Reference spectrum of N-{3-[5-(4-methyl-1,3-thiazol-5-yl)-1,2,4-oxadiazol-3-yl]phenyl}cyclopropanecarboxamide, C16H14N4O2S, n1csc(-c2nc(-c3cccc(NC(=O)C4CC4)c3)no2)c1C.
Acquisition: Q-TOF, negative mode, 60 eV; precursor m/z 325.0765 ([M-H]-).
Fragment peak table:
70.9964 (656), 90.0350 (141), 98.0072 (676), 104.0379 (87), 115.0308 (169), 117.0462 (24), 131.0489 (259), 132.0568 (305), 158.0368 (999), 166.0082 (371), 200.0809 (31)
Collision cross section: 184.6
